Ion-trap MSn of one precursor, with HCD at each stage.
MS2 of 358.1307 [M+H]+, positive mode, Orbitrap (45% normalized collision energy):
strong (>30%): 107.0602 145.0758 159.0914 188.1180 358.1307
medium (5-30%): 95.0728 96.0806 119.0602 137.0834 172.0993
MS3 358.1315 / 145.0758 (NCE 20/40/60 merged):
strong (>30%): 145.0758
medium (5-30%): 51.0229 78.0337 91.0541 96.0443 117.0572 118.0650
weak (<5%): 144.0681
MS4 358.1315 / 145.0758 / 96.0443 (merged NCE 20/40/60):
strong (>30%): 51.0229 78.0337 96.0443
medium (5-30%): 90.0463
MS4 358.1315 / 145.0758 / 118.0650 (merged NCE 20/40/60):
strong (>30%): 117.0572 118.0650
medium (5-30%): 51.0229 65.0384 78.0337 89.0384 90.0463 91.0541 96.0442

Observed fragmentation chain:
C19H21ClN3O2+, minus C10H12ClNO2 gives C9H9N2+, minus CHN gives C8H8N+
Question: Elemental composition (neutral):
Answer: C19H20ClN3O2
Question: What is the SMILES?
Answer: O=C(COc1ccc(Cl)cc1)N1CCC2CN(c3ccccn3)CC21
